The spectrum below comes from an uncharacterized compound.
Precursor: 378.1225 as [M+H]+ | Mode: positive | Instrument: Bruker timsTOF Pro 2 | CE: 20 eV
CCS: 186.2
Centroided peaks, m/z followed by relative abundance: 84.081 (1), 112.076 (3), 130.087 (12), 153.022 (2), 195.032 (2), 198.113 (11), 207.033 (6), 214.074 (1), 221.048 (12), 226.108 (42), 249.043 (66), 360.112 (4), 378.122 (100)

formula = C18H20ClN3O4
smiles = O=C(O)C1CCCN(C(=O)CCCc2nc(-c3ccc(Cl)cc3)no2)C1
